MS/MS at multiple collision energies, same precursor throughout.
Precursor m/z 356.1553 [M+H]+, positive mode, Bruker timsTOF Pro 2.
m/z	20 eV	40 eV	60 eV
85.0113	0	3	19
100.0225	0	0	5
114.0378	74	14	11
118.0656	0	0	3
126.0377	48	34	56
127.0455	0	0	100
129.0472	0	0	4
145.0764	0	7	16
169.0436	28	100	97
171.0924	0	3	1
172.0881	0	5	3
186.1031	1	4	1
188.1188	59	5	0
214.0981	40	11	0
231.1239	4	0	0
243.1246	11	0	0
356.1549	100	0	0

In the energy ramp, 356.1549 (C18H22N5OS+) starts as the base peak and 127.0455 (C6H9NS+) ends as it.
What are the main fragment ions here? 243.1246 C13H15N4O+; 214.0981 C12H12N3O+; 188.1188 C11H14N3+; 169.0436 C7H9N2OS+; 145.0764 C9H9N2+; 127.0455 C6H9NS+; 126.0377 C6H8NS+; 114.0378 C5H8NS+. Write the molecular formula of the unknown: C18H21N5OS. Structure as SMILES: C(NC(=O)N1CCN(c2ccccc2C#N)CC1)c1sc(C)nc1C.
